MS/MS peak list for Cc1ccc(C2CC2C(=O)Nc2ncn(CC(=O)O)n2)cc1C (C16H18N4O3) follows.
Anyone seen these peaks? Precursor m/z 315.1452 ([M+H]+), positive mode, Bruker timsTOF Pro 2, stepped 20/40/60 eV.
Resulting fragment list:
BIG PEAKS (above 30% of base peak):
97.051 143.057 145.102 158.073 173.097 315.146
MID-SIZE PEAKS (5-30%):
130.078 297.135
CCS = 188.3
